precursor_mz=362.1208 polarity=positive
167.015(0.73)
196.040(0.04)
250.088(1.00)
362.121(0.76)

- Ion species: [M+H]+
- What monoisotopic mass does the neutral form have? 361.1126
- Best-fit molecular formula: C19H17F2NO4
- What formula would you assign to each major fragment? 196.040 C9H7FNO3+
- For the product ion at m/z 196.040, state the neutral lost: C10H11FO
- Putative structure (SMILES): O=C(O)c1ccc(C(=O)N2CCC(Oc3ccc(F)cc3)CC2)c(F)c1
- Name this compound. 3-fluoro-4-[4-(4-fluorophenoxy)piperidine-1-carbonyl]benzoic acid
- MS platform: Bruker timsTOF Pro 2
- Collision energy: 20 eV
- CCS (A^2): 188.2
